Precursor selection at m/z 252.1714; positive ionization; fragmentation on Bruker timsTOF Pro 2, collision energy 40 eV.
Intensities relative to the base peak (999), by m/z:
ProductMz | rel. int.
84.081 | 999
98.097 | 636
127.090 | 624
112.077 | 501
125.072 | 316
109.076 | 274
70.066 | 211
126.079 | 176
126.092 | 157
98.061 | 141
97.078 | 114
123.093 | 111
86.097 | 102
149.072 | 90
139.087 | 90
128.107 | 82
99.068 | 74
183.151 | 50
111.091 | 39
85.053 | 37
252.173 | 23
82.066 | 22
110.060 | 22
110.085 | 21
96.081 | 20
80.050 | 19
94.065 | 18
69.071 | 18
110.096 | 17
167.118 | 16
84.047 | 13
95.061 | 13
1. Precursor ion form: [M+H]+
2. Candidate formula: C13H21N3O2
3. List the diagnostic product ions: 84.081 = tetrahydropyridinium (piperidine type)
4. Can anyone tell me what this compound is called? 1-(piperidin-1-yl)-2-[(1,3,5-trimethyl-1H-pyrazol-4-yl)oxy]ethan-1-one
5. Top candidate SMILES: Cc1nn(C)c(C)c1OCC(=O)N1CCCCC1
